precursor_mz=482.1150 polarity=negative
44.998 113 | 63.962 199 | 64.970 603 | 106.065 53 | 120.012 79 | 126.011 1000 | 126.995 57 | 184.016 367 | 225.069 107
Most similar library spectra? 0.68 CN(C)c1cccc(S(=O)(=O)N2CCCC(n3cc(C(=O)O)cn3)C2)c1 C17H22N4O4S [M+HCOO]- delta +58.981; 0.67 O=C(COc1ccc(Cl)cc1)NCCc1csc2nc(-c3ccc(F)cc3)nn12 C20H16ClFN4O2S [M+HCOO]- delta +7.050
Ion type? [M+HCOO]-
Mass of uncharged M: 437.1176
Determine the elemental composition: C20H24ClN3O4S
MS2 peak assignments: 126.995 C6H4ClO-; 64.970 HO2S-; 63.962 O2S-
SMILES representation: O=C(COc1ccc(Cl)cc1)NCCS(=O)(=O)N1CCN(c2ccccc2)CC1
Which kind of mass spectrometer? Orbitrap ID-X
Energy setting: 60% (normalized)
